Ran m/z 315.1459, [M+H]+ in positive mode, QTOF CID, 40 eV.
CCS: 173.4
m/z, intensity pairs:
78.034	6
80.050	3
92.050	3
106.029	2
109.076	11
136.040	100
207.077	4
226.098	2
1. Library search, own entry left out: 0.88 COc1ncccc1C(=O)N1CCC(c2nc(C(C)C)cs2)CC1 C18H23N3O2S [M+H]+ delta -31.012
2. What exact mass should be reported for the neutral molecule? 314.1379
3. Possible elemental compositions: C15H26Cl2F2 (+2.1 ppm), C16H18N4O3 (+2.3 ppm), C16H26O2S2 (+3.8 ppm), C9H15FN10O2 (+7.2 ppm), C14H28Cl2O3 (-9.3 ppm); 41 CHNOPSFCl formulas within 10 ppm
4. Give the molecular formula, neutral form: C16H18N4O3
5. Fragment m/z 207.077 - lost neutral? C6H8N2
6. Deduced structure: COc1ncccc1C(=O)N(C)CC(=O)Nc1cccc(C)n1
